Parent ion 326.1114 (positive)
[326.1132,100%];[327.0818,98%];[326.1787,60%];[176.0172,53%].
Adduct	[M+Na]+
Candidate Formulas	C15H23ClFNS (-0.7 ppm), C15H17N3O4 (+0.9 ppm), C12H24ClF2NOS (-4.4 ppm); 18 CHNOPSFCl formulas within 5 ppm
Formula	C15H17N3O4
Rdbe	9
Instrument	Orbitrap ID-X
Collision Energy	20% (normalized)
